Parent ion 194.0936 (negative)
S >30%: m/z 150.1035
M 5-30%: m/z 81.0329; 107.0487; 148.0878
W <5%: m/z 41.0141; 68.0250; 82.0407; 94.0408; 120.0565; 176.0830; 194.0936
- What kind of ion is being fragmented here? [M-H]-
- Formula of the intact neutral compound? C9H13N3O2
- Which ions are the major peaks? 150.1035 C8H12N3-, 148.0878 C8H10N3-, 107.0487 C5H5N3-, 82.0407 C3H4N3-, 81.0329 C3H3N3-
- Which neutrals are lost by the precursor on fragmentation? CO2 (carbon dioxide) to 150.1035, CH2O2 (formic acid (or H2O + CO)) to 148.0878
- 2D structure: O=C(O)C1CCC(c2ncn[nH]2)CC1
- MS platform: Orbitrap ID-X
- Energy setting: NCE 45%
